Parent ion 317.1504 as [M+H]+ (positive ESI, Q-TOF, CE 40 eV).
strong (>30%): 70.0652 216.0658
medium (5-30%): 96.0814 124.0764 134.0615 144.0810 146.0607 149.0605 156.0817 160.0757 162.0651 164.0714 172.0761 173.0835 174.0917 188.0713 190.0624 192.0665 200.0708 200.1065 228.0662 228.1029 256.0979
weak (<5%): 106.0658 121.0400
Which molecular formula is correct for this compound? C17H20N2O4. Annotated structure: COC(=O)c1ccc(C)c(NC(=O)C2CC(=O)N(C3CC3)C2)c1.
